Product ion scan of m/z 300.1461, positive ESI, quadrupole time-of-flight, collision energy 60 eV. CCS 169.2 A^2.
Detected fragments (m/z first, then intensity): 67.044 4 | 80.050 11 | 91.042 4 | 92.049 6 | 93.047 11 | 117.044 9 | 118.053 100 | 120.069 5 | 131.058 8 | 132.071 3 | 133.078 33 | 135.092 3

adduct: [M+H]+
formula: C15H17N5O2
smiles: Cc1cnc(C(=O)NC2(c3ncccn3)CCOCC2)cn1
